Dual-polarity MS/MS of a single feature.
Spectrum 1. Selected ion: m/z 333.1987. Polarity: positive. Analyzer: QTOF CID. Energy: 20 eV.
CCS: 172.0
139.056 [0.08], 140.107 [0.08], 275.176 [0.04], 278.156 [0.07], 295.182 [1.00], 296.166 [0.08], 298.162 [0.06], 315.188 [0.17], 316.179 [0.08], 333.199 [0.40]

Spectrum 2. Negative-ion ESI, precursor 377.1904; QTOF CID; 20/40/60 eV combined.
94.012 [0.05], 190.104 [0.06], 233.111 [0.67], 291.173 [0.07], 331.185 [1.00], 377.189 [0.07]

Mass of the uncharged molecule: 332.1914 from 333.1987 as [M+H]+; 332.1922 from 377.1904 as [M+HCOO]-.
Which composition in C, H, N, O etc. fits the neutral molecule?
C16H26F2N2O3
Annotated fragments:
from the [M+HCOO]- precursor, 331.185 C16H25F2N2O3-; 233.111 C10H15F2N2O2-; 94.012 C2H2F2NO-
Q: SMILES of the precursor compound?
C1CCCCC1(O)C(F)(F)C(=O)N1CCCC(CC(N)=O)CC1
